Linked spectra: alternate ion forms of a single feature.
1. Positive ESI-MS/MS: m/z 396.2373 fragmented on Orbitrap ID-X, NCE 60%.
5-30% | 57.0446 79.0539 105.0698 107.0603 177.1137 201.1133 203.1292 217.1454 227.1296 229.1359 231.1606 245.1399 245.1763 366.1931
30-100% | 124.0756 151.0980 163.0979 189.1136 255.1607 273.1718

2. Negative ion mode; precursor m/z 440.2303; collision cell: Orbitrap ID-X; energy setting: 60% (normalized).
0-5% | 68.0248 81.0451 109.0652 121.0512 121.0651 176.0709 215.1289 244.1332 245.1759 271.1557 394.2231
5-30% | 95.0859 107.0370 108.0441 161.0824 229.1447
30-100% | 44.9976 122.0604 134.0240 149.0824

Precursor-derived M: 395.2300 from 396.2373 as [M+H]+, 395.2321 from 440.2303 as [M+HCOO]-.
1. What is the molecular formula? C22H29N5O2
2. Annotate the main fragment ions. from the [M+H]+ precursor, 255.1607 C15H19N4+; 189.1136 C10H13N4+; 163.0979 C8H11N4+; 151.0980 C7H11N4+; 124.0756 C7H10NO+
3. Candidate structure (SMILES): COc1cccc(NC(=O)CCC2CCN(c3cc(NC4CC4)ncn3)CC2)c1
4. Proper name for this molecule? 3-{1-[6-(cyclopropylamino)pyrimidin-4-yl]piperidin-4-yl}-N-(3-methoxyphenyl)propanamide
